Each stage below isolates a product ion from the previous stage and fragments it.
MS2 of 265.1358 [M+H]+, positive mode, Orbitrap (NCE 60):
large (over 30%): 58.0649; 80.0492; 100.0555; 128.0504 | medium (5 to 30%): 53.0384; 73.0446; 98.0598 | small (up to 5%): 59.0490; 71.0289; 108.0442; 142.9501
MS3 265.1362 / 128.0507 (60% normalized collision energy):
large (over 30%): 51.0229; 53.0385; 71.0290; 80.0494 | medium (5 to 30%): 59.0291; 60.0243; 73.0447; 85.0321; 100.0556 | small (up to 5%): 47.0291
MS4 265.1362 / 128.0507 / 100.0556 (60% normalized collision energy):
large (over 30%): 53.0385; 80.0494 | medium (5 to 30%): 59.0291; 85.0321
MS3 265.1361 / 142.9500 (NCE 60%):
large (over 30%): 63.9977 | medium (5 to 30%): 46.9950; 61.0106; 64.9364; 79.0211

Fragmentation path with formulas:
C11H19F2N2O3+, minus C5H12FNO2 gives C6H7FNO+, minus CO gives C5H7FN+
FORMULA	C11H18F2N2O3
SMILES	CCC(NC(=O)C1CCNCC1(F)F)C(=O)OC
